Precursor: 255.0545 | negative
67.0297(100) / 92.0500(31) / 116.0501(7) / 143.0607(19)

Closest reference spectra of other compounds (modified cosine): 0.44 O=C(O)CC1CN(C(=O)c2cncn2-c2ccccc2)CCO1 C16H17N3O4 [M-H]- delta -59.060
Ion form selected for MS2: [M+Cl]-
Monoisotopic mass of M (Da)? 220.0848
Formulas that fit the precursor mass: C11H12N2O3 (+1.4 ppm), C9H14F2N2S (+2.4 ppm), C8H13FN2O4 (-3.8 ppm)
Which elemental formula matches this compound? C11H12N2O3
Instrument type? Orbitrap ID-X
Collision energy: 60% (normalized)
